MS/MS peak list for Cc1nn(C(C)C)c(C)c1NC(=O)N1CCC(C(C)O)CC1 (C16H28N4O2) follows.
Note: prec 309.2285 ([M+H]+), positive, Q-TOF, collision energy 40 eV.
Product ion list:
MINOR (up to 5%) | 95.061 [C5H7N2+]; 130.123 [C7H16NO+]
INTERMEDIATE (5 to 30%) | 112.113 [C7H14N+]; 180.114 [C9H14N3O+]
DOMINANT (over 30%) | 138.067 [C6H8N3O+]
